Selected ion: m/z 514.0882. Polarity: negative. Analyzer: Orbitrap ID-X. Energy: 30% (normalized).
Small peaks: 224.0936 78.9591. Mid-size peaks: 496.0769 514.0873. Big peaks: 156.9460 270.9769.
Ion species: [M-H]-. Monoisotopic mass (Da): 515.0971. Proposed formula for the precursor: C18H22N5O9P2-. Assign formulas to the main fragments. 496.0769 C18H20N5O8P2-, 224.0936 C12H10N5-, 156.9460 CH3O5P2-. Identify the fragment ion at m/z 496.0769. C18H20N5O8P2-. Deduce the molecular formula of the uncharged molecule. C18H23N5O9P2. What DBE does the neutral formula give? 11. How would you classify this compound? Purine ribonucleotides. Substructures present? alcohol; benzene ring; imidazole; pyrimidine. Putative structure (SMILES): O1C(COP(=O)(O)CP(=O)(O)O)C(O)C(O)C1n1cnc2c(NCc3ccccc3)ncnc21.
